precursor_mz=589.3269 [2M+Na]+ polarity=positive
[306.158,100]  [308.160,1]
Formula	C17H21N3O
Fragments	306.158 C17H21N3NaO+
Instrument	Bruker timsTOF Pro 2
Collision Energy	40 eV
Ccs	244.9
